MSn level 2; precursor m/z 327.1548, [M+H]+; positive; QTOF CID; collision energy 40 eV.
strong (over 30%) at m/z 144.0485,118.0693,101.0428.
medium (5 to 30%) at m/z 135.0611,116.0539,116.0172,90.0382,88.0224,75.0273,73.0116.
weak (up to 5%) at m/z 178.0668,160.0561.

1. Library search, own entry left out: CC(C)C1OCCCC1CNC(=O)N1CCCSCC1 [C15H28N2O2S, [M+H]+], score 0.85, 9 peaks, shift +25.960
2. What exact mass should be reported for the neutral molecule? 326.1464
3. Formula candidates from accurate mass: C16H20F6 (+1.9 ppm), C16H23FN2O2S (+3.4 ppm), C14H25F2O4P (+5.1 ppm); 44 CHNOPSFCl formulas within 10 ppm
4. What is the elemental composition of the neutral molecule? C16H23FN2O2S
5. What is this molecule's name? N-[1-(2-fluorophenyl)-1-methoxypropan-2-yl]-1,4-thiazepane-4-carboxamide
6. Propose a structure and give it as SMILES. COC(c1ccccc1F)C(C)NC(=O)N1CCCSCC1
